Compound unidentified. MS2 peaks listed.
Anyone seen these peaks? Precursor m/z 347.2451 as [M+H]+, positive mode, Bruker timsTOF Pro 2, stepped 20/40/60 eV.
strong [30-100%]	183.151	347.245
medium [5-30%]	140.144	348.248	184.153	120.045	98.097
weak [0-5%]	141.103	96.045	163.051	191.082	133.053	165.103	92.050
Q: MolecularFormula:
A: C19H30N4O2
Q: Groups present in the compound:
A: tertiary amine, urea, pyridine, piperidine, pyrrolidine
Q: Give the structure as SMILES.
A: CCCN1CCC(CNC(=O)N2CCC(Oc3cccnc3)C2)CC1
